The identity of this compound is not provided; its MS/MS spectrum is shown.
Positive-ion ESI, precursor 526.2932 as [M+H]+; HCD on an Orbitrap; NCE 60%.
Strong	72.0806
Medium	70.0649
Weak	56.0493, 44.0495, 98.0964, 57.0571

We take [M+H]+, so the intact neutral weighs 526.2932 - 1.0073 = 525.2859 Da.
Neutral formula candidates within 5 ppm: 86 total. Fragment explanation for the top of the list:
C28H44ClNO6 +0.4 ppm, 100%
C24H41Cl2N9 -0.5 ppm, 100%
C30H35N7O2 +1.3 ppm, 100%
C30H35N7O2 and C24H41Cl2N9 explain the fragments about equally well. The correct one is C30H35N7O2 (+1.3 ppm, RDBE 17).
Assign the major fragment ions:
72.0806 C4H10N+, loss of C26H26N6O2
70.0649 C4H8N+, loss of C26H28N6O2
Rough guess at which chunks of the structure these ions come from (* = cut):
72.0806 *CCN(C)C
70.0649 *CCN(C)C
Result: Almonertinib | C30H35N7O2 | C=CC(=O)Nc1cc(Nc2nccc(-c3cn(C4CC4)c4ccccc34)n2)c(OC)cc1N(C)CCN(C)C
